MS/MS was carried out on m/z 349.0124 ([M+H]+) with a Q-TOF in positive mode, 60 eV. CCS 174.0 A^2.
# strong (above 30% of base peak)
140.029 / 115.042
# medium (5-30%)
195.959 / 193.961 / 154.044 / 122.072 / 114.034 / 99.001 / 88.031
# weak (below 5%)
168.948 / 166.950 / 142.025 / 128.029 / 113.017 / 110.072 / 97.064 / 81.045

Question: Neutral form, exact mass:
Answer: 348.0044
Question: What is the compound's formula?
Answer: C14H13BrN4S
Question: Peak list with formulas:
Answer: 193.961 C8H5BrN+, 166.950 C7H4Br+, 154.044 C6H8N3S+, 140.029 C5H6N3S+, 122.072 C6H8N3+, 115.042 C8H5N+, 114.034 C8H4N+, 99.001 C3H3N2S+
Question: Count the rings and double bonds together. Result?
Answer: 10
Question: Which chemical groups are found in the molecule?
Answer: nitrile; thioether; benzene ring; aryl bromide
Question: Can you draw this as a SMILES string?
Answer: C=CCn1c(C)nnc1SCc1ccc(C#N)cc1Br
